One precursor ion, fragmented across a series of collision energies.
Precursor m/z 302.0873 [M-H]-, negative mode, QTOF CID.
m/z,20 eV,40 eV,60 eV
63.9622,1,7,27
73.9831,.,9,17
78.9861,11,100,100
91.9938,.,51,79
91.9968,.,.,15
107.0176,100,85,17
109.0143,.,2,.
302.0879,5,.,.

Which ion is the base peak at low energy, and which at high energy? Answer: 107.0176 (C3H7O2S-) and 78.9861 (CH3O2S-), respectively.
Formula: C13H18FNO4S
Smiles: COc1ccc(F)cc1C(C)NC(=O)C(C)S(C)(=O)=O
Name: N-[1-(5-fluoro-2-methoxyphenyl)ethyl]-2-methanesulfonylpropanamide
